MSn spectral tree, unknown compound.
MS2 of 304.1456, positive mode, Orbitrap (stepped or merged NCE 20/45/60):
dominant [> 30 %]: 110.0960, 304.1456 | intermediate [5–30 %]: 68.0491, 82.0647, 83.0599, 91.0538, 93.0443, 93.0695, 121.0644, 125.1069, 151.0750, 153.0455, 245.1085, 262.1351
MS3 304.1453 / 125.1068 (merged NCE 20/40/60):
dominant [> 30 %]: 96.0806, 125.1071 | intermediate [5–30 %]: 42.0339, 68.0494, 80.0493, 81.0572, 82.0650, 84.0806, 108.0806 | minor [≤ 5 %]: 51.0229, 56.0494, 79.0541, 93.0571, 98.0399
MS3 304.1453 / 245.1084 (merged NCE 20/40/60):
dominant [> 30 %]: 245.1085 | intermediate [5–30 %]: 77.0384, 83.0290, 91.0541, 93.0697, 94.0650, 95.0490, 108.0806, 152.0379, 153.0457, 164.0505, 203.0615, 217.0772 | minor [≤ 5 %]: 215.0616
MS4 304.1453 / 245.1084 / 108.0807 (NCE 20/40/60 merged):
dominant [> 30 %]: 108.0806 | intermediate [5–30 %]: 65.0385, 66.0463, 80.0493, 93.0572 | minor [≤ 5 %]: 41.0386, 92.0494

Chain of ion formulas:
C16H19FN3O2+, minus C9H6FNO2 gives C7H13N2+
C16H19FN3O2+, minus C2H5NO gives C14H14FN2O+, minus C7H4FNO gives C7H10N+
ADDUCT	[M+H]+
FORMULA	C16H18FN3O2
NAME	1-[1-(6-fluoro-1,3-benzoxazol-2-yl)-2-methyl-octahydropyrrolo[2,3-c]pyrrol-5-yl]ethan-1-one
SMILES	N1(c2nc3ccc(F)cc3o2)C(C)CC2CN(C(C)=O)CC21
